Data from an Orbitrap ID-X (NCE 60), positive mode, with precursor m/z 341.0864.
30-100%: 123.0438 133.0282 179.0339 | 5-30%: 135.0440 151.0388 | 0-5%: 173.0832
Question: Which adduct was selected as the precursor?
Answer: [M+H]+
Question: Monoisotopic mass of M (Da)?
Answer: 340.0794
Question: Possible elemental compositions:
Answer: C15H16O9 (-0.9 ppm), C11H13ClN8O3 (-2.3 ppm), C8H13F5N4O5 (-4.4 ppm), C16H12N4O5 (-4.8 ppm); 51 CHNOPSFCl formulas within 5 ppm
Question: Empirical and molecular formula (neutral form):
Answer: C15H16O9
Question: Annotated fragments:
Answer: 179.0339 C9H7O4+, 151.0388 C8H7O3+, 135.0440 C8H7O2+, 133.0282 C8H5O2+
Question: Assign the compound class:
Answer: Phenylpropanoids and polyketides > Coumarins and derivatives
Question: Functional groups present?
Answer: phenol, alcohol, glycoside, benzene ring
Question: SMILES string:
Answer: O=c1ccc2cc(O)c(OC3OC(CO)C(O)C(O)C3O)cc2o1
Question: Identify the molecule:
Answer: Cichoriin
Question: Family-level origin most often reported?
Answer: Asteraceae
